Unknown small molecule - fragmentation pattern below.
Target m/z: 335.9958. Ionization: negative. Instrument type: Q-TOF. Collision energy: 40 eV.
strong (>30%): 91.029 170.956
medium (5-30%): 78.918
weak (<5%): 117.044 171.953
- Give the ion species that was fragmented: [M-H]-
- Identify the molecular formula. C11H11BrF3N3O
- Which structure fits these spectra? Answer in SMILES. O=C(Nc1ccncc1Br)NC1(C(F)(F)F)CCC1
